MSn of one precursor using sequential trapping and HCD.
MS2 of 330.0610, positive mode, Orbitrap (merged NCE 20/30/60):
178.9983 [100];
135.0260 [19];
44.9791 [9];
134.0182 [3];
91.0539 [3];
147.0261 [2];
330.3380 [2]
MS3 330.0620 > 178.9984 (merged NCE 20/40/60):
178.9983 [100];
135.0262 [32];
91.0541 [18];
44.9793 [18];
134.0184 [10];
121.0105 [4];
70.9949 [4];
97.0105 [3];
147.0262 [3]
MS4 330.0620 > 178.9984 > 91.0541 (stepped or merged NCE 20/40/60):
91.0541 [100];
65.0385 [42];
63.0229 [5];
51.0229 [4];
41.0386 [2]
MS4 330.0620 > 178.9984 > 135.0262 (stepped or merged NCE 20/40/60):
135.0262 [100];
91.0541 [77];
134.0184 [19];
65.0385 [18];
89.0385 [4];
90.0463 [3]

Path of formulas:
C17H16NO2S2+ -(C8H9NO2)-> C9H7S2+ -(C2S2)-> C7H7+
C17H16NO2S2+ -(C8H9NO2)-> C9H7S2+ -(CS)-> C8H7S+
{"adduct": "[M+H]+", "formula": "C17H15NO2S2", "smiles": "COc1ccc(C(=O)NC(c2ccsc2)c2cccs2)cc1"}
